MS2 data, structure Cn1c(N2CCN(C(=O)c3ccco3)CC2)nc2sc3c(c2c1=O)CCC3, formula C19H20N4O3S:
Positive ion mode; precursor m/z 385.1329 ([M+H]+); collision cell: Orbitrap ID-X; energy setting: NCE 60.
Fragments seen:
95.0125/100 = C5H3O2+
136.0213/4
138.0547/8 = C7H8NO2+
164.0163/6
164.0703/14 = C9H10NO2+
205.0428/45 = C10H9N2OS+
221.0615/4 = C10H11N3OS+
248.0850/10 = C12H14N3OS+
